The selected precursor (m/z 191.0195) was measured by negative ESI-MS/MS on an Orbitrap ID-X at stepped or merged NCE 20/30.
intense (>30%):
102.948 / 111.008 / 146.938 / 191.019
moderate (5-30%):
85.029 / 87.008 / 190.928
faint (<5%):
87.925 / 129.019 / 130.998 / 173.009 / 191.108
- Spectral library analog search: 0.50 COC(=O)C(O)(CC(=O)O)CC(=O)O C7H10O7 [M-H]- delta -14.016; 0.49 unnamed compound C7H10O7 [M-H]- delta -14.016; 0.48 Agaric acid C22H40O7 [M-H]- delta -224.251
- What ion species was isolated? [M-H]-
- Elemental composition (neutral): C6H8O7
- Which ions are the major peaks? 173.009 C6H5O6-; 129.019 C5H5O4-; 111.008 C5H3O3-; 87.008 C3H3O3-; 85.029 C4H5O2-
- State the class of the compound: Tricarboxylic acids and derivatives
- Substructures: carboxylic acid, alcohol
- Elucidated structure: O=C(O)C(O)(CC(=O)O)CC(=O)O
- Identify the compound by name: citric acid
